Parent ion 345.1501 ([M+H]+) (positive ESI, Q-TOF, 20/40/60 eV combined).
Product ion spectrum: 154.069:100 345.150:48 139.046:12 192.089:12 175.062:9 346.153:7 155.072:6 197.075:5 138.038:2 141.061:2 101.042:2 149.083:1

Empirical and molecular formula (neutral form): C16H20N6OS
Canonical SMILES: CCc1nc(CCNC(=O)c2nc3nc(C)cc(C)n3n2)sc1C
